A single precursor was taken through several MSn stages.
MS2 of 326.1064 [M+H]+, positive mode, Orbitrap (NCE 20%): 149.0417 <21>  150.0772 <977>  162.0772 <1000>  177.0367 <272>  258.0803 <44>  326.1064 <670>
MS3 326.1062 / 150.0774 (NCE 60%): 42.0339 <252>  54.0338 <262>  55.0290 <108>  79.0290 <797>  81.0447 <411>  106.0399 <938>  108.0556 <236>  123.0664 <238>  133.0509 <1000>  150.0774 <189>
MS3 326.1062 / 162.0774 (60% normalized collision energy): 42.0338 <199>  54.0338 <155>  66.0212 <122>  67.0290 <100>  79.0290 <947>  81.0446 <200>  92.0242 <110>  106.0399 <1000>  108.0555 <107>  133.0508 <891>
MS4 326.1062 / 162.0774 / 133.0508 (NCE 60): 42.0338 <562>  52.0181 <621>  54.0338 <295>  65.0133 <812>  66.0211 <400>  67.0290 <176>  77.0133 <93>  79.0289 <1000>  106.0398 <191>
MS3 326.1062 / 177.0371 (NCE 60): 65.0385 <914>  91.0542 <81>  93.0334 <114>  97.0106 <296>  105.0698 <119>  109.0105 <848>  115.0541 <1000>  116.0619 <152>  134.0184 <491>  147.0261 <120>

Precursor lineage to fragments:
C16H16N5OS+, minus C10H8OS gives C6H8N5+
C16H16N5OS+, minus C9H8OS gives C7H8N5+, minus CH3N gives C6H5N4+
C16H16N5OS+, minus C6H7N5 gives C10H9OS+
Anyone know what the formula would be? C16H15N5OS
Inferred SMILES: Cn1cnc2c(NCC(c3ccsc3)c3ccco3)ncnc21
